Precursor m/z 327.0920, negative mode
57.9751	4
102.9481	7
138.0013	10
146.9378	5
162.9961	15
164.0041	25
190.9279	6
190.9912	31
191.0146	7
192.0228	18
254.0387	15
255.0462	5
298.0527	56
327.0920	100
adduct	[M-H]-
neutral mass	328.0994
formula	C16H16N4O2S
fragments	298.0527 C14H10N4O2S-; 190.9912 C8H3N2O2S-; 164.0041 C7H4N2OS-
smiles	CCOc1ccc2nc(NC(=O)c3ncnc(C)c3C)sc2c1
instrument	Orbitrap ID-X
collision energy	stepped or merged NCE 20/45/60
